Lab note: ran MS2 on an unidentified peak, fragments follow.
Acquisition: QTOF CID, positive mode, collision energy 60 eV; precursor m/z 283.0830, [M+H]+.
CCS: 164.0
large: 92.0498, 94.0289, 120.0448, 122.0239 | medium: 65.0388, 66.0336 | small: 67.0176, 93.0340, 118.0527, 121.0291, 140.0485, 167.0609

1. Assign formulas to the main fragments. 122.0239 C6H4NO2+; 120.0448 C7H6NO+; 94.0289 C5H4NO+; 92.0498 C6H6N+; 66.0336 C4H4N+
2. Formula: C14H10N4O3
3. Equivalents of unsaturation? 12
4. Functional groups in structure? amide, phenol, benzene ring, pyridine
5. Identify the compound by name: 2-hydroxy-N-[4-(1,3,4-oxadiazol-2-yl)phenyl]pyridine-3-carboxamide
6. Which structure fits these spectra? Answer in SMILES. O=C(Nc1ccc(-c2nnco2)cc1)c1cccnc1O
